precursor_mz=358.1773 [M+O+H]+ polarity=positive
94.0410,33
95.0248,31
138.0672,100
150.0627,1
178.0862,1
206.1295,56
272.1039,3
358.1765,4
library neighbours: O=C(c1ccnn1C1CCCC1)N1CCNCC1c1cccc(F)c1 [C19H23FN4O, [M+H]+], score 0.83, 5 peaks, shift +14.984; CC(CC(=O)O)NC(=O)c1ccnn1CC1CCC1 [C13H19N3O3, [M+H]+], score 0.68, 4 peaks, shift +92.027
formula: C19H23N3O3
groups: amide, methoxy, benzene ring, pyrazole
smiles: COc1ccc2c(c1)OCCN(C(=O)c1ccnn1C1CCCC1)C2
name: 4-(1-cyclopentyl-1H-pyrazole-5-carbonyl)-8-methoxy-2,3,4,5-tetrahydro-1,4-benzoxazepine
instrument: Bruker timsTOF Pro 2
collision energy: 20/40/60 eV combined
ccs: 189.9
